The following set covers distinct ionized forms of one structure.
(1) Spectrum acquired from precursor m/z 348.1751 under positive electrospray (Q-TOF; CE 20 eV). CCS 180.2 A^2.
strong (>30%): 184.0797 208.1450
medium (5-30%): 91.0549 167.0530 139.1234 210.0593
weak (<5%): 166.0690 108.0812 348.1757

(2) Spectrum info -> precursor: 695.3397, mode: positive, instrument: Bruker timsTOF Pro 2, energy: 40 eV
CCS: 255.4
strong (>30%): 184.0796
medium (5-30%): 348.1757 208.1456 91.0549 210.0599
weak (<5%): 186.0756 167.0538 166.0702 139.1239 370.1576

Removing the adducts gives 347.1678 from 348.1751 as [M+H]+, 347.1662 from 695.3397 as [2M+H]+.
- MolecularFormula: C18H25N3O2S
- Fragment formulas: from the [M+H]+ precursor, 208.1450 C11H18N3O+; 184.0797 C9H14NOS+; 167.0530 C9H11OS+; 139.1234 C8H15N2+; 91.0549 C7H7+
- Elucidated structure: N#CC1CCC(CNC(=O)NCCS(=O)Cc2ccccc2)CC1
- Compound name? 1-[(4-cyanocyclohexyl)methyl]-3-(2-phenylmethanesulfinylethyl)urea
